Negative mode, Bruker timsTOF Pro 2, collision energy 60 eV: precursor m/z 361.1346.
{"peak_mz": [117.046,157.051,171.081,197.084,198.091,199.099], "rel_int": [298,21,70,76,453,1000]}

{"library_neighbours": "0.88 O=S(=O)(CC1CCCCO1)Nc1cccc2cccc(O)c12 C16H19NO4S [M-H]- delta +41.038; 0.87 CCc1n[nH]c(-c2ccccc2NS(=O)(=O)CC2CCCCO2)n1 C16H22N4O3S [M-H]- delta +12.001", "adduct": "[M-H]-", "candidate_formulas": "C17H22N4O3S (+1.7 ppm), C12H23ClN8OS (+4.1 ppm), C10H16F6N8 (+4.6 ppm); 92 CHNOPSFCl formulas within 10 ppm", "formula": "C17H22N4O3S", "smiles": "O=S(=O)(CC1CCCCO1)Nc1ccccc1-c1nc(C2CC2)n[nH]1"}
